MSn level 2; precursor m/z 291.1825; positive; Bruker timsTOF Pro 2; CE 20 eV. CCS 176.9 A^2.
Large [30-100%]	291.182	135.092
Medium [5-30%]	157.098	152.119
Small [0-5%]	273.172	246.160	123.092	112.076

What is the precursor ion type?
[M+H]+
Neutral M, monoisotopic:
290.1743
Which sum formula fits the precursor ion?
C15H23N4O2+
Top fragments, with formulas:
157.098 C7H13N2O2+, 152.119 C8H14N3+, 135.092 C8H11N2+
Fragment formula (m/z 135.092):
C8H11N2+
Which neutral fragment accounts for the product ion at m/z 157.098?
C8H10N2
What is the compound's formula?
C15H22N4O2
Unsaturation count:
7
Which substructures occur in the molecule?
amide, lactam, pyrazole
Which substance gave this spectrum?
(2S,4S)-4-methyl-6-oxo-N-[(4,5,6,7-tetrahydro-2H-indazol-3-yl)methyl]piperidine-2-carboxamide
Any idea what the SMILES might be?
CC1CC(=O)NC(C(=O)NCc2[nH]nc3c2CCCC3)C1
